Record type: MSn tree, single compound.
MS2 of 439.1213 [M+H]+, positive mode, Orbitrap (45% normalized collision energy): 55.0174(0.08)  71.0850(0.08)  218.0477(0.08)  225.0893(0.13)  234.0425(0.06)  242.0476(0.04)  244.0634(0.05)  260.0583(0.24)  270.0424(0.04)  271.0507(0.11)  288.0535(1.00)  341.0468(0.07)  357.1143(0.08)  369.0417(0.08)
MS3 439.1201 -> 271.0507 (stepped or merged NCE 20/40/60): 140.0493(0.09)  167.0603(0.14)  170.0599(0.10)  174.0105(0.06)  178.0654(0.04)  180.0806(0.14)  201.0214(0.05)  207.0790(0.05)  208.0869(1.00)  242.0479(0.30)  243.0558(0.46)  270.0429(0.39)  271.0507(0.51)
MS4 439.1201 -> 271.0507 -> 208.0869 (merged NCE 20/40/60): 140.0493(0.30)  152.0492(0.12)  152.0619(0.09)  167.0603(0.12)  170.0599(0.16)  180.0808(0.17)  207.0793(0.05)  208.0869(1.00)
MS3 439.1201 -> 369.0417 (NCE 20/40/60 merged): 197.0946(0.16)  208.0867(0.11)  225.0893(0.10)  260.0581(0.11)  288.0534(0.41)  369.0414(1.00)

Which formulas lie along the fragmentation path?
C19H24ClN4O4S+ -(C5H10)-> C14H14ClN4O4S+
1. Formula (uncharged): C19H23ClN4O4S
2. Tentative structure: Cc1nn2c(c1-c1ccc(Cl)c(S(=O)(=O)NCCC(C)C)c1)NC(=O)CCC2=O
